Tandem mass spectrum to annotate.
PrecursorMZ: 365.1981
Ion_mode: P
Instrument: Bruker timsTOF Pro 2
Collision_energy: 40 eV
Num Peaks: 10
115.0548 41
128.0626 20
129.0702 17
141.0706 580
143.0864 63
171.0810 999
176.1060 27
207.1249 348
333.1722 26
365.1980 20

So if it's [M+H]+, the molecule itself is 365.1981 - 1.0073 = 364.1908 Da.
Mass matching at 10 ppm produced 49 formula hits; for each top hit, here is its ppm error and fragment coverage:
C18H25FN4O3 -0.7 ppm, 99%
C21H24N4O2 +2.5 ppm, 100%
C21H32OS2 +3.8 ppm, 99%
C14H21FN10O +6.7 ppm, 100%
Candidate C21H24N4O2 preferred (+2.5 ppm, RDBE 12); candidates such as C14H21FN10O achieve the same coverage only with more heteroatom kinds.
Breaking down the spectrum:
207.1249 C10H15N4O+, loss of C11H10O
171.0810 C12H11O+, loss of C9H14N4O
143.0864 C11H11+, loss of C10H14N4O2
141.0706 C11H9+, loss of C10H16N4O2
115.0548 C9H7+, loss of C12H18N4O2
Give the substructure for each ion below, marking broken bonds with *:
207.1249 *CNc1cc(N2CCCC2CO)ncn1
171.0810 *Cc1c(OC)ccc2ccccc12
143.0864 *Cc1c(*)ccc2ccccc12
141.0706 *Cc1c(*)ccc2ccccc12
Our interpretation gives [1-(6-{[(2-methoxynaphthalen-1-yl)methyl]amino}pyrimidin-4-yl)pyrrolidin-2-yl]methanol (C21H24N4O2): COc1ccc2ccccc2c1CNc1cc(N2CCCC2CO)ncn1
